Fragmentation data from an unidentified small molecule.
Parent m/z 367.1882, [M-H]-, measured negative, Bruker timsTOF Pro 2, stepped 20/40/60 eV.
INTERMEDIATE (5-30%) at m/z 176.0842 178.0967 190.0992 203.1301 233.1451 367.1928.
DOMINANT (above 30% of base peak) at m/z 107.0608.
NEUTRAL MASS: 368.1961
FORMULA: C19H24N6O2
RDBE: 11
SMILES: C1(c2ccnc(N3CCCC3)n2)CN(C(=O)Nc2ccnc(C)c2)CCO1
NAME: N-(2-methylpyridin-4-yl)-2-[2-(pyrrolidin-1-yl)pyrimidin-4-yl]morpholine-4-carboxamide
